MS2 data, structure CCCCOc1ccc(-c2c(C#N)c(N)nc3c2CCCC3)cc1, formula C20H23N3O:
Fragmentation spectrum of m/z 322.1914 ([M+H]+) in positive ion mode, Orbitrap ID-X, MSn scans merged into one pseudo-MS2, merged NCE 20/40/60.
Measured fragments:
91.0540:3 209.0948:2 221.0710:8 222.0915:3 236.1183:2 237.1261:2 238.0975:16 238.1338:3 265.1210:4 266.1289:50 322.1912:100
